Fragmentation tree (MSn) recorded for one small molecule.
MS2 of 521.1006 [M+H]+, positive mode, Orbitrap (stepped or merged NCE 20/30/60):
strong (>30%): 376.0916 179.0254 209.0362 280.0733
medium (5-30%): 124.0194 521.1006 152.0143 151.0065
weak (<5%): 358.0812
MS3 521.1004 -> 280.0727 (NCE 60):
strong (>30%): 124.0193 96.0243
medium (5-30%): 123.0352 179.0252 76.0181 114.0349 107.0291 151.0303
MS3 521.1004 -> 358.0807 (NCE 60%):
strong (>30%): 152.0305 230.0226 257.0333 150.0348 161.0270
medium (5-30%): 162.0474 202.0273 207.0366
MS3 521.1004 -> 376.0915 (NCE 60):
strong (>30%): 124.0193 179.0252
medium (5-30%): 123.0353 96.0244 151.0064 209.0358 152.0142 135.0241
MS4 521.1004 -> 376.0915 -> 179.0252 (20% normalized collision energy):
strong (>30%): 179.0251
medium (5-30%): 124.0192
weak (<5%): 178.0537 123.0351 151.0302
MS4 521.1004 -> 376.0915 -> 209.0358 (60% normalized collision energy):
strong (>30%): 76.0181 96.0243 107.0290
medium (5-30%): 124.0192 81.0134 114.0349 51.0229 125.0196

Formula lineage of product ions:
C21H19ClF5N4O4+ -(C9H8ClF4N)-> C12H11FN3O4+
C21H19ClF5N4O4+ -(C6H5ClFN)-> C15H14F4N3O4+
{"formula": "C21H18ClF5N4O4", "smiles": "CCn1c(CO)nn(-c2cc(OC(C)C(F)(F)F)c(C(=O)Nc3c(F)cccc3Cl)cc2F)c1=O"}
